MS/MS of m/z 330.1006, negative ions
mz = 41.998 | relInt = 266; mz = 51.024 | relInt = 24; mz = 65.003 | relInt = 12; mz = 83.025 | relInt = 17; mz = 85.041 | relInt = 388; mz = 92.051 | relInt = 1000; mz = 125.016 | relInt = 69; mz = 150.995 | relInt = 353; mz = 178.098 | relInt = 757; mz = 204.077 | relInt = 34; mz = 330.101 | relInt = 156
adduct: [M-H]-
formula: C17H18ClN3O2
fragments: 204.077 C10H10N3O2-, 178.098 C9H12N3O-, 150.995 C8H4ClO-, 125.016 C7H6Cl-, 92.051 C6H6N-, 85.041 C3H5N2O-, 41.998 CNO-
smiles: Cc1ccc(C(=O)NCCNC(=O)Cc2ccc(Cl)cc2)cn1
instrument: Orbitrap ID-X, MSn scans merged into one pseudo-MS2
collision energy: NCE 20/30/40/60 merged
